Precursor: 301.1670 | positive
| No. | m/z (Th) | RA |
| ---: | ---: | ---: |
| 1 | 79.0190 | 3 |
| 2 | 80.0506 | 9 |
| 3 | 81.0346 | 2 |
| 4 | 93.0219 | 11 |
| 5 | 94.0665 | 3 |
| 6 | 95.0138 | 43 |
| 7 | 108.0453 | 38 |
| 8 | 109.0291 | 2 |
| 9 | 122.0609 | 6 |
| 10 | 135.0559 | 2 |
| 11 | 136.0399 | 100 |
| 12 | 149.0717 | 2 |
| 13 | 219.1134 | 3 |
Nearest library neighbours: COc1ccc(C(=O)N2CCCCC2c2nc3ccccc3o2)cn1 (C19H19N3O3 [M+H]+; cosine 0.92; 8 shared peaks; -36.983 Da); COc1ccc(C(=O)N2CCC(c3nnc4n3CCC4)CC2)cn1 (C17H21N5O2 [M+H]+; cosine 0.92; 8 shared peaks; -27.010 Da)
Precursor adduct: [M+H]+
Formula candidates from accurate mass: C16H20N4O2 (+3.7 ppm), C10H22F2N4O4 (-4.0 ppm), C13H24ClF3N2 (+5.7 ppm), C15H24O6 (+8.1 ppm), C13H26F2O3S (+8.8 ppm); 25 CHNOPSFCl formulas within 10 ppm
Elemental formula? C16H20N4O2
Which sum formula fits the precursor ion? C16H21N4O2+
Ring/double-bond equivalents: 9
Translate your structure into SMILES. COc1ccc(C(=O)N2CCCC2Cn2ccnc2C)cn1
Which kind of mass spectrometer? Bruker timsTOF Pro 2
Energy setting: 60 eV
CCS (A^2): 172.8
